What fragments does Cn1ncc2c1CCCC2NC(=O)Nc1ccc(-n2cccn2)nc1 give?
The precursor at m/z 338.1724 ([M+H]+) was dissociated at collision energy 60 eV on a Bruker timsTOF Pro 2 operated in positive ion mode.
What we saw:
{peak_mz 187.0617; rel_int 60; ann C9H7N4O+ | peak_mz 158.0482; rel_int 26 | peak_mz 135.0921; rel_int 100; ann C8H11N2+ | peak_mz 133.0400; rel_int 22; ann C7H5N2O+ | peak_mz 119.0243; rel_int 51; ann C6H3N2O+ | peak_mz 117.0577; rel_int 60; ann C8H7N+ | peak_mz 94.0655; rel_int 23; ann C6H8N+ | peak_mz 93.0451; rel_int 24; ann C5H5N2+}
